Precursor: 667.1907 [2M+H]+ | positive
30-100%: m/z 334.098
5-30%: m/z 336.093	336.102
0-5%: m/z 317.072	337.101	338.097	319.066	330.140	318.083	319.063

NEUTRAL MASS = 333.0914
FORMULA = C13H20ClN3O3S
FRAGMENTS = 334.098 C13H21ClN3O3S+; 317.072 C13H18ClN2O3S+
SMILES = c1cc(S(=O)(=O)N(C)C(C)C)cc(C(=O)NCCN)c1Cl
INSTRUMENT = Bruker timsTOF Pro 2
COLLISION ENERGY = 20 eV
CCS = 242.4
